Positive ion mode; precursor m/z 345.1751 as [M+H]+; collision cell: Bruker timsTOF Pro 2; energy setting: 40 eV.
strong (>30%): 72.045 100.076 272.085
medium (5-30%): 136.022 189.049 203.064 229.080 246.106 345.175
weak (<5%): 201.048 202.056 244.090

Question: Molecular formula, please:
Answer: C18H24N4OS
Question: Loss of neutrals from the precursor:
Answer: C4H11N (diethylamine) to 272.085
Question: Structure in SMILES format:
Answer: CCN(CC)C(=O)N1CCC(c2nc(-c3ccncc3)cs2)CC1
